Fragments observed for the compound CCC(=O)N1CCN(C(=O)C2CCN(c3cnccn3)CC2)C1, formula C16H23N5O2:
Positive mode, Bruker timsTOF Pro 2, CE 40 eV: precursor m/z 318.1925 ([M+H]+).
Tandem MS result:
- High [30-100%]: 108.056 [C5H6N3+], 136.076 [C8H10NO+], 160.088 [C9H10N3+], 162.103 [C9H12N3+], 190.099 [C10H12N3O+]
- Mid [5-30%]: 112.076 [C6H10NO+], 134.072 [C7H8N3+], 138.092 [C8H12NO+], 172.087 [C10H10N3+], 231.124 [C12H15N4O+], 233.141 [C12H17N4O+], 262.168 [C13H20N5O+]
CCS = 177.5
